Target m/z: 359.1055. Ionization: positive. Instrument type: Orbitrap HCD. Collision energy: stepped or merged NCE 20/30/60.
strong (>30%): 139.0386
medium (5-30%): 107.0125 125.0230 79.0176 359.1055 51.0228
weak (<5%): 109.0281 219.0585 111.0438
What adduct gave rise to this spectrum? [M+H]+. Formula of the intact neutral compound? C18H18N2O4S. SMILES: COC(=O)c1coc(Cn2cnc3sc4c(c3c2=O)CCC(C)C4)c1.
